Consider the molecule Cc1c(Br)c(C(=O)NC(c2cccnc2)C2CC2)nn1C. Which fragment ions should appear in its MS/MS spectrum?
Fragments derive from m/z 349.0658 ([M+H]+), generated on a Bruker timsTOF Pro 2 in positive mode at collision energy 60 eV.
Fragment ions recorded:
77.0388 (67, C6H5+), 80.0491 (65, C5H6N+), 89.0382 (42, C7H5+), 90.0467 (85, C7H6+), 93.0452 (26, C5H5N2+), 94.0531 (29, C5H6N2+), 103.0546 (106, C8H7+), 107.0605 (47, C6H7N2+), 115.0547 (63, C9H7+), 117.0577 (999, C8H7N+), 130.0653 (700, C9H8N+), 131.9445 (57), 132.0799 (137, C9H10N+), 200.9662 (352, C6H6BrN2O+)
Collision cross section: 180.4
